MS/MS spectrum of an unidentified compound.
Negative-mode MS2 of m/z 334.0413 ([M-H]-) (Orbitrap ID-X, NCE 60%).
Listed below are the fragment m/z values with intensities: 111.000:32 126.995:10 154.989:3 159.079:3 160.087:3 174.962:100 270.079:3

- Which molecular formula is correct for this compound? C15H14ClN3O2S
- Suggested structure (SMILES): Cc1cc2nc(NS(=O)(=O)c3ccc(Cl)cc3)[nH]c2cc1C
